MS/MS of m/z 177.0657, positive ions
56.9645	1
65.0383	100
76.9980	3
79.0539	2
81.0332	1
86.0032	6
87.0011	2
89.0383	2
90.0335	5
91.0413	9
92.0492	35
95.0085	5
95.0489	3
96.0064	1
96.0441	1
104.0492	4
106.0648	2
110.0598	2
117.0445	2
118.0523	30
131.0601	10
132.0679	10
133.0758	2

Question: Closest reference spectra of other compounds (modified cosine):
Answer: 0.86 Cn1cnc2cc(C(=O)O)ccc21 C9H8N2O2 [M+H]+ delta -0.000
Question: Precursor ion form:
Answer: [M+H]+
Question: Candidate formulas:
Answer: C9H8N2O2 (-0.9 ppm), C4H9ClN6 (+4.0 ppm)
Question: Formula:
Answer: C9H8N2O2
Question: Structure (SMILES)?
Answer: c1(C(=O)O)c2ccccc2nn1C
Question: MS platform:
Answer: Orbitrap ID-X
Question: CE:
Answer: 60% (normalized)
